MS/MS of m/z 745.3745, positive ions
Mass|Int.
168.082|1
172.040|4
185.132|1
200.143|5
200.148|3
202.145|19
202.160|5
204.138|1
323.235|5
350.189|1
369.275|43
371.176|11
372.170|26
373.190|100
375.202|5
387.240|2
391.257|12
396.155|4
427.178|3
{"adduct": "[2M+H]+", "formula": "C24H24N2O2", "rdbe": "14", "smiles": "O=C(c1c[nH]c(=O)c2ccccc12)N1CC(c2ccccc2)C2CCCCC21", "name": "4-(3-phenyl-octahydro-1H-indole-1-carbonyl)-1,2-dihydroisoquinolin-1-one", "instrument": "Bruker timsTOF Pro 2", "collision_energy": "stepped 20/40/60 eV", "ccs": "275.5"}
